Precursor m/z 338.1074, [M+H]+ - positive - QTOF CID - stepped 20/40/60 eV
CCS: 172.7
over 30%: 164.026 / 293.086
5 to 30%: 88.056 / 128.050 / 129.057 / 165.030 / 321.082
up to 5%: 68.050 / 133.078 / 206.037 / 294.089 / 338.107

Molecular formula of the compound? C16H17ClFN3O2
Formula, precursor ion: C16H18ClFN3O2+
Index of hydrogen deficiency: 9
Structure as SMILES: NC(=O)C1CC(F)CN1C(=O)CCn1ccc2cc(Cl)ccc21
